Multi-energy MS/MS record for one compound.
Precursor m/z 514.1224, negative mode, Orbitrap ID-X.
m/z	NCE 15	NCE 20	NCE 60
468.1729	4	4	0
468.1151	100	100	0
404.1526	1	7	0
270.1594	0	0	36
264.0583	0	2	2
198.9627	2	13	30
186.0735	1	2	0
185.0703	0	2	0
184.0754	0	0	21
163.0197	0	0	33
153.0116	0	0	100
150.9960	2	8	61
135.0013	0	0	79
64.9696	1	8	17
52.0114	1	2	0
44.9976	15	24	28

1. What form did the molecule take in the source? [M+HCOO]-
2. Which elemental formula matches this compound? C22H23N5O3S2
3. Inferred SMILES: O=C(CCCc1c[nH]c2ccccc12)N1CCN(S(=O)(=O)c2cccc3nsnc23)CC1
